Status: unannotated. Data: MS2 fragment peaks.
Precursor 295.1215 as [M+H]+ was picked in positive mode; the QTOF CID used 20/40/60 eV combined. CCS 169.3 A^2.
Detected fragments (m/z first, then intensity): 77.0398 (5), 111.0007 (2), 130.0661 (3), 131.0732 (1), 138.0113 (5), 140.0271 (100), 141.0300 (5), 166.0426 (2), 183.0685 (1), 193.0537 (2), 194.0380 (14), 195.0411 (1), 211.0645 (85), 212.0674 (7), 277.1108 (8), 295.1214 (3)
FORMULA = C15H19ClN2O2
SMILES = CCCCC(=O)NC1CCN(c2ccccc2Cl)C1=O
